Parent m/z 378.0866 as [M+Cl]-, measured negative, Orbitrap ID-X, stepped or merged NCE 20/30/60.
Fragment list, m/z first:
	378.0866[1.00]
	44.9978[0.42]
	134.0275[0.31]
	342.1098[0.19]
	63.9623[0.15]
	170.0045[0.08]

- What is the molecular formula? C12H20F3N3O3S
- Resolved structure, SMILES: O=C(NCC1CCN(CC(F)(F)F)C1)N1CCS(=O)(=O)CC1
